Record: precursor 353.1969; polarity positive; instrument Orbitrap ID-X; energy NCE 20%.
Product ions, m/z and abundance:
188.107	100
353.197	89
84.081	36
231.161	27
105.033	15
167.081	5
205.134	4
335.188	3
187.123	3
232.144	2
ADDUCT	[M+H]+
NEUTRAL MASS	352.1899
FORMULA	C20H24N4O2
PRECURSOR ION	C20H25N4O2+
FRAGMENTS	231.161 C13H19N4+, 205.134 C12H17N2O+, 188.107 C12H14NO+, 105.033 C7H5O+, 84.081 C5H10N+
GROUPS	amide, benzene ring, piperidine, pyrazole
SMILES	O=C(NC1CCCN(C(=O)c2ccccc2)C1)c1n[nH]c2c1CCCC2
